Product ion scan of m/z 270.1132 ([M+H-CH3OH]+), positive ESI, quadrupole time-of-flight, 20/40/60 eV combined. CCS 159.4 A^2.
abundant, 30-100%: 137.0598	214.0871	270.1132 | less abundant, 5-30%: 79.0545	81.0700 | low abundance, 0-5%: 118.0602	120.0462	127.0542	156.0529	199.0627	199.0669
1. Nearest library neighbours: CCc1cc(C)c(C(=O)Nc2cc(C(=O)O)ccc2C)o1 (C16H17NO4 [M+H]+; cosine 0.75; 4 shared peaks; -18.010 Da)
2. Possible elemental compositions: C10H25ClN3O3P (-0.2 ppm), C18H15N5 (-2.0 ppm), C17H19NO4 (+2.4 ppm), C18H20FNS (+6.9 ppm), C7H21Cl2N9 (+8.1 ppm); 31 CHNOPSFCl formulas within 10 ppm
3. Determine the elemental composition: C17H19NO4
4. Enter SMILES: O=C(OC)c1ccccc1N(C)C(=O)c1cc(C)c(CC)o1
5. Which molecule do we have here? methyl 2-(N-methyl-5-ethyl-4-methylfuran-2-amido)benzoate
